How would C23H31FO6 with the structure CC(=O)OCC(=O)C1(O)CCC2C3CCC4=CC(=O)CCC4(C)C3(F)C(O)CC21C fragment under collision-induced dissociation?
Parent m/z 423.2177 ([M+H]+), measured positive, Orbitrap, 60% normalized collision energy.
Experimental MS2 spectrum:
43.0178;100 = C2H3O+,97.0646;32 = C6H9O+,105.0699;47 = C8H9+,121.0649;48 = C8H9O+,143.0857;58 = C11H11+,147.0803;29 = C10H11O+,181.1022;63 = C11H14FO+,239.1443;29 = C14H20FO2+
